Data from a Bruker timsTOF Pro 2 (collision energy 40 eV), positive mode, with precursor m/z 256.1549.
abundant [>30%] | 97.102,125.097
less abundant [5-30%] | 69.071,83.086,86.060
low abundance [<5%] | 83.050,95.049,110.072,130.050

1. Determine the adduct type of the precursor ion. [M+H]+
2. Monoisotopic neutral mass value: 255.1471
3. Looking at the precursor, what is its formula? C13H22NO4+
4. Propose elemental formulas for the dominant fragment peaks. 125.097 C8H13O+, 97.102 C7H13+, 86.060 C4H8NO+, 83.086 C6H11+, 69.071 C5H9+
5. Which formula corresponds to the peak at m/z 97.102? C7H13+
6. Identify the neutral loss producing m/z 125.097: C5H9NO3
7. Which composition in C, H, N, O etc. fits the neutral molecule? C13H21NO4
8. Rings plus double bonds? 4
9. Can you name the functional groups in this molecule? carboxylic acid; amide; morpholine
10. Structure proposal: CC1(C)C(C(=O)N2CCOC(C(=O)O)C2)C1(C)C
